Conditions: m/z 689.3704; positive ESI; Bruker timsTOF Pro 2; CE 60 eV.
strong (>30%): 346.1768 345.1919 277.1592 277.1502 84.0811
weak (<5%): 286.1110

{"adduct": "[2M+H]+", "formula": "C16H23F3N4O", "fragments": "84.0811 C5H10N+", "diagnostic_ions": "84.0811 = tetrahydropyridinium (piperidine type)", "smiles": "O=C(NC1CCC(C(F)(F)F)CC1)N1CCC(n2ccnc2)CC1", "name": "4-(1H-imidazol-1-yl)-N-[4-(trifluoromethyl)cyclohexyl]piperidine-1-carboxamide"}
